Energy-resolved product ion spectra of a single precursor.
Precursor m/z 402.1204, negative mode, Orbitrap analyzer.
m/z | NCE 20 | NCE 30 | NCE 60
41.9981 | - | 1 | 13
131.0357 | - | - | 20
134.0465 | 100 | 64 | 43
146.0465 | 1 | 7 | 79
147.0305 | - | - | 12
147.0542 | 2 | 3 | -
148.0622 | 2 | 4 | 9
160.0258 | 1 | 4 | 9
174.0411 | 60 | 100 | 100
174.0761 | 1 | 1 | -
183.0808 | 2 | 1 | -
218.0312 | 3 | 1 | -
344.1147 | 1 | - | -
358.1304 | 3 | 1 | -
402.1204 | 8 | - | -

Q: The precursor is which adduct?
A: [M-H]-
Q: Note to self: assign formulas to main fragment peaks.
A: 147.0305 C6H3N4O-; 131.0357 C6H3N4-; 41.9981 CNO-
Q: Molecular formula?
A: C21H17N5O4
Q: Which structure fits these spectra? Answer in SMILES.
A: O=C(O)Cn1cnc2c(NC(=O)OC(c3ccccc3)c3ccccc3)ncnc21
